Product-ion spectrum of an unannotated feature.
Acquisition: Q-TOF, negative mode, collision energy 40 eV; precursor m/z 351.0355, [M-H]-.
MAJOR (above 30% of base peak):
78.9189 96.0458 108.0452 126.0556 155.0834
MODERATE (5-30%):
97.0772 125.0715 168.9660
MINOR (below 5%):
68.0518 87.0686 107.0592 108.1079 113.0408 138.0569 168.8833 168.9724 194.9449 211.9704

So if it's [M-H]-, the molecule itself is 351.0355 + 1.0073 = 352.0428 Da.
The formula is C15H17BrN2O3 (+1.5 ppm, RDBE 8).
Fragment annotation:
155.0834 C7H11N2O2-, loss of C8H5BrO
126.0556 C6H8NO2-, loss of C9H8BrNO
108.0452 C6H6NO-, loss of C9H10BrNO2
96.0458 C5H6NO-, loss of C10H10BrNO2
78.9189 Br-, loss of C15H16N2O3; bromide
Substructure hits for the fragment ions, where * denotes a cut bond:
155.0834 *N1CCC2(CC1)NC(=O)CO2
The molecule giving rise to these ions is O=C1COC2(CCN(C(=O)Cc3ccccc3Br)CC2)N1 (C15H17BrN2O3).
